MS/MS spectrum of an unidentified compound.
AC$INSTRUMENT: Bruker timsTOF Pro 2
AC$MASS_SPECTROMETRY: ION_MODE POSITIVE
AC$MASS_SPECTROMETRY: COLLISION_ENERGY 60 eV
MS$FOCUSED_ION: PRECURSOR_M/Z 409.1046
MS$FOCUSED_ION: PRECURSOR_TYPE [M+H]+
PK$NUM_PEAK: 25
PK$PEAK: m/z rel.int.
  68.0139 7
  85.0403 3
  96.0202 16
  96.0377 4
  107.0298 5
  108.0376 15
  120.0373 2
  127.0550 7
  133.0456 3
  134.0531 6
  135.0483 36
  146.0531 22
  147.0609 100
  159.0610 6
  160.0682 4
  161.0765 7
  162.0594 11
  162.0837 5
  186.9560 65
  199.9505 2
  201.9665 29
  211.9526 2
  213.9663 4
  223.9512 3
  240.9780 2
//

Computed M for [M+H]+: 409.1046 - 1.0073 = 408.0973
The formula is C18H22BrFN4O (+3.0 ppm, RDBE 9).
Major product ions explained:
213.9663 C8H6BrFN+, loss of C10H17N3O
201.9665 C7H6BrFN+, loss of C11H17N3O
186.9560 C7H5BrF+, loss of C11H18N4O
162.0837 C11H11F+, loss of C7H12BrN4O
161.0765 C11H10F+, loss of C7H13BrN4O
160.0682 C11H9F+, loss of C7H14BrN4O
159.0610 C11H8F+, loss of C7H15BrN4O
96.0377 C6H5F+, loss of C12H18BrN4O
96.0202 C3H2N3O+, loss of C15H21BrFN
Fragment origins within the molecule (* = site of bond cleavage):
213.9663 *CC(N*)c1cc(F)cc(Br)c1
201.9665 *NC(*)c1cc(F)cc(Br)c1
186.9560 *C(*)c1cc(F)cc(Br)c1
162.0837 *c1cc(F)cc(C(*)CC2CC2)c1
Formula C18H22BrFN4O - structure CC(C)(C)n1cc(C(=O)NC(CC2CC2)c2cc(F)cc(Br)c2)nn1.
